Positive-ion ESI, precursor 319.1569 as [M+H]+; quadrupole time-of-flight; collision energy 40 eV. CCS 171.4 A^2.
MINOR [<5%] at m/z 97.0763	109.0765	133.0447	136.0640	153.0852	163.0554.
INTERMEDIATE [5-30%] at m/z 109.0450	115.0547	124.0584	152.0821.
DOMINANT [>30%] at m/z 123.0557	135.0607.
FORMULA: C16H19FN4O2
SMILES: Cc1cc(C(=O)NCC(Cc2ccc(F)cc2)C(N)=O)n(C)n1
NAME: 3-[(1,3-dimethyl-1H-pyrazol-5-yl)formamido]-2-[(4-fluorophenyl)methyl]propanamide
